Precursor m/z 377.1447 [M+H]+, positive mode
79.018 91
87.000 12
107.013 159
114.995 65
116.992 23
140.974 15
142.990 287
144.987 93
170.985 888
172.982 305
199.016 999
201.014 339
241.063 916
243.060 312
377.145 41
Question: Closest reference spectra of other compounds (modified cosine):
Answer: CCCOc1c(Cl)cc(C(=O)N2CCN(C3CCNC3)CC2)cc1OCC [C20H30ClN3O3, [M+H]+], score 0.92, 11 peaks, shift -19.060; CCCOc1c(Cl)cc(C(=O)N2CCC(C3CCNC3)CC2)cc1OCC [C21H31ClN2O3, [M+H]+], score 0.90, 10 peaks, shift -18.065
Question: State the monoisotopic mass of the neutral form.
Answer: 376.1365
Question: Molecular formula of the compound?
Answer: C17H23ClF2N2O3
Question: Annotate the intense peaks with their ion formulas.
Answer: 241.063 C12H14ClO3+, 199.016 C9H8ClO3+
Question: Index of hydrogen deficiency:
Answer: 6
Question: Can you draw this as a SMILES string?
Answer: CCCOc1c(Cl)cc(C(=O)N2CCNCC2C(F)F)cc1OCC
Question: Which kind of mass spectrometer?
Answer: Bruker timsTOF Pro 2
Question: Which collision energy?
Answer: stepped 20/40/60 eV
Question: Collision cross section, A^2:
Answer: 196.9
